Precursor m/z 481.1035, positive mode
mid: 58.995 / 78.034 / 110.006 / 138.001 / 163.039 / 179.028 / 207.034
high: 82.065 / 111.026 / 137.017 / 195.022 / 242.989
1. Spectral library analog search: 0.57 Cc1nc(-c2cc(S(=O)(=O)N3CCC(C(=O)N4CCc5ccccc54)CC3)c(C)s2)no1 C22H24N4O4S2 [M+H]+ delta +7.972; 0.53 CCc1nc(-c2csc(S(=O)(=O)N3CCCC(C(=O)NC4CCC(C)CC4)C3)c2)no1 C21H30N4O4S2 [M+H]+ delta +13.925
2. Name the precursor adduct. [M+H]+
3. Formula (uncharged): C20H24N4O4S3
4. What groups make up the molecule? amide, sulfonamide, piperidine, thiophene
5. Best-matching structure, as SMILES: C(CNC(=O)C1CCN(S(=O)(=O)c2cc(-c3noc(C)n3)sc2C)CC1)c1cccs1
6. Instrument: Orbitrap ID-X
7. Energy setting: 60% (normalized)
